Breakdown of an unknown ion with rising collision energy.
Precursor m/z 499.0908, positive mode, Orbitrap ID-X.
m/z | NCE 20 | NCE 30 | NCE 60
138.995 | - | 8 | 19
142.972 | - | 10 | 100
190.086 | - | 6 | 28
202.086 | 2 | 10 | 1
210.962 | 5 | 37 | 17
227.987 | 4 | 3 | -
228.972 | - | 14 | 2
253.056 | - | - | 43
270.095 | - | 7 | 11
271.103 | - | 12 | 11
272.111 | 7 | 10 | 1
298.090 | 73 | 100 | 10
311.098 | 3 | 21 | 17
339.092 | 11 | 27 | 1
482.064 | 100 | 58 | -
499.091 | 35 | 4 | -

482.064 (C25H21ClNO3S2+) dominates at low energy and 142.972 (C6H4ClS+) at high energy.
Adduct: [M+H]+
Formula: C25H23ClN2O3S2
Smiles: O=C1CC(c2ccc(N3CCOCC3)cc2)(c2ccsc2)NC(=O)C1Sc1ccccc1Cl
